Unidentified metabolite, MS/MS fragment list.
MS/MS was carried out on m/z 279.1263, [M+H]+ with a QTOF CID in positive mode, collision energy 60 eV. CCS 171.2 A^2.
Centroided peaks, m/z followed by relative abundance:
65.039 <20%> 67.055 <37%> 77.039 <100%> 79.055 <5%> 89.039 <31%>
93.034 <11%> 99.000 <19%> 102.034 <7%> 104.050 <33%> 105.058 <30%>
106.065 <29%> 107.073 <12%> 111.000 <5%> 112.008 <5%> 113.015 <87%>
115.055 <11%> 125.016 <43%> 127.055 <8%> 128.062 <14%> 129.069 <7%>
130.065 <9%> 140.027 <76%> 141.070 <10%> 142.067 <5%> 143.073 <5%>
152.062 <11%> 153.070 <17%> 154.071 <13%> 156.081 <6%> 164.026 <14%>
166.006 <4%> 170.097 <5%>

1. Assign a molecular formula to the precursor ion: C15H20ClN2O+
2. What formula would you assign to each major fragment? 140.027 C7H7ClN+; 125.016 C7H6Cl+; 113.015 C6H6Cl+; 105.058 C7H7N+; 104.050 C7H6N+; 89.039 C7H5+; 77.039 C6H5+; 67.055 C5H7+
3. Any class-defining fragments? 125.016 = chlorobenzyl, 77.039 = phenyl
4. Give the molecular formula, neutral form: C15H19ClN2O
5. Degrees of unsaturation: 7
6. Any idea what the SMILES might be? CN(C)Cc1cc(NC(=O)C2CC=CC2)ccc1Cl
